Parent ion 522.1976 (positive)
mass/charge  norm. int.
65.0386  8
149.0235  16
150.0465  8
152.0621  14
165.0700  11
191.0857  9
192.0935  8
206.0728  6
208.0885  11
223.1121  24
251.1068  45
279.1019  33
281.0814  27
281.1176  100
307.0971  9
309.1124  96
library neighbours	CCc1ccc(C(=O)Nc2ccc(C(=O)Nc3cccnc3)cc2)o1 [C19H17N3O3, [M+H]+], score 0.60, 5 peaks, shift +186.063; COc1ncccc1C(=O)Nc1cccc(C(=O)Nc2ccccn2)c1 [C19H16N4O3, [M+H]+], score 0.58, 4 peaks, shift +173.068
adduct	[M+NH4]+
neutral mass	504.1632
formula	C25H28O11
class	Phenylpropanoids and polyketides > 2-arylbenzofuran flavonoids
smiles	COc1cc(C(O)CCOC2OC(CO)C(O)C(O)C2O)cc2cc(-c3ccc4c(c3)OCO4)oc12
instrument	Orbitrap ID-X, MSn scans merged into one pseudo-MS2
collision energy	stepped or merged NCE 20/40/45/60
